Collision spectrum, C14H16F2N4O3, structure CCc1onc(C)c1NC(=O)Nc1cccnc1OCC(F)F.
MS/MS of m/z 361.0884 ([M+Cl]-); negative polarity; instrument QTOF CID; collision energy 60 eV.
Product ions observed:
m/e        RA         annotation
================================
78.0354    100        C5H4N-
105.0455   24         C6H5N2-
132.0327   16
Ion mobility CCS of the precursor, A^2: 250.1
